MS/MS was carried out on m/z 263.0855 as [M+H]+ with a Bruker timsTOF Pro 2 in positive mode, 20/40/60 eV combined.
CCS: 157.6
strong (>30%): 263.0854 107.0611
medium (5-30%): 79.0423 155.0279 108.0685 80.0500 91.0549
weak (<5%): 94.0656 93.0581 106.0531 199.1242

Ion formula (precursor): C13H15N2O2S+
Annotate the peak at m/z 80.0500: C5H6N+
Determine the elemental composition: C13H14N2O2S
DBE: 8
Predicted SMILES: O=S(=O)(Cc1ccccc1)NCc1cccnc1
What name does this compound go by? 1-phenyl-N-[(pyridin-3-yl)methyl]methanesulfonamide
